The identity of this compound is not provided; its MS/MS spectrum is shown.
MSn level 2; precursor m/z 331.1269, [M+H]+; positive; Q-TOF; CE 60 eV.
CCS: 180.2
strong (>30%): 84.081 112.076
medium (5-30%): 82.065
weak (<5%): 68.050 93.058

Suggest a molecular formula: C15H17F3N2O3. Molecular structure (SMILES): CN1C(=O)CCCC1C(=O)Nc1cccc(OCC(F)(F)F)c1.
